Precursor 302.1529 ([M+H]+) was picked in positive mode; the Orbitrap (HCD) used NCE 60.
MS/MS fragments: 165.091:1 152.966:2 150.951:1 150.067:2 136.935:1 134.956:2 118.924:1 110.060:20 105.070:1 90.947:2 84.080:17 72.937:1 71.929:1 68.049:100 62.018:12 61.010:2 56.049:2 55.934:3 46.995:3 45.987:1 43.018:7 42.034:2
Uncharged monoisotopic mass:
301.1460
Can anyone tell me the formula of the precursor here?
C13H24N3O3S+
Chemical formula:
C13H23N3O3S
Annotated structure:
Cc1noc(C)c1CN1CCCC(N(C)S(C)(=O)=O)C1
Identify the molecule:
N-{1-[(3,5-dimethyl-1,2-oxazol-4-yl)methyl]piperidin-3-yl}-N-methylmethanesulfonamide
